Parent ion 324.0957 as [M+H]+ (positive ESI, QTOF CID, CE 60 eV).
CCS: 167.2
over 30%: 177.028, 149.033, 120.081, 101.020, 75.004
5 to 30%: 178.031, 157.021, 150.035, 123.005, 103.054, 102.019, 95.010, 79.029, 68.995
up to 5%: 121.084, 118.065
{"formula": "C15H12F3N3O2", "smiles": "O=C(Cn1nc(C(F)(F)F)ccc1=O)N1CCc2ccccc21"}
